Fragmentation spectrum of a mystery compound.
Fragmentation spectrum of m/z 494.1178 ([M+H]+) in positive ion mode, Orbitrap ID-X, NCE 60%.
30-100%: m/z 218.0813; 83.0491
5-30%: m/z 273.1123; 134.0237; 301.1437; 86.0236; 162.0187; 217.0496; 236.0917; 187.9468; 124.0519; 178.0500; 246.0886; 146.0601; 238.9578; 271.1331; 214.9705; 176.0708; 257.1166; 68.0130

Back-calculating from [M+H]+, 494.1178 - 1.0073 yields a neutral mass of 493.1105 Da.
Allowing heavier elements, C23H28BrNO6 fits at +1.1 ppm (RDBE 10).
Diagnostic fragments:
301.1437 C18H21O4+, loss of C5H8BrNO2
218.0813 C12H12NO3+, loss of C11H17BrO3
134.0237 C7H4NO2+, loss of C16H25BrO4
86.0236 C3H4NO2+, loss of C20H25BrO4
83.0491 C5H7O+, loss of C18H22BrNO5
The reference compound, CCOC(=O)C1=C(N)OC2=C(C(=O)CC(C)(C)C2)C1c1cc(Br)c(OC)c(OCC)c1, has the formula C23H28BrNO6.
